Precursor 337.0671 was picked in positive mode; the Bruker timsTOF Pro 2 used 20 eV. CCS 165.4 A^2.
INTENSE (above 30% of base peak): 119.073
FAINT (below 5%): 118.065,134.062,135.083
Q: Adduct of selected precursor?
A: [M+H]+
Q: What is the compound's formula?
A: C15H16N2O3S2
Q: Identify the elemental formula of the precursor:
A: C15H17N2O3S2+
Q: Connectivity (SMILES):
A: CC(=O)NCc1ccc(S(=O)(=O)N2CCc3ccccc32)s1
Q: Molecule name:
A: N-{[5-(2,3-dihydro-1H-indole-1-sulfonyl)thiophen-2-yl]methyl}acetamide
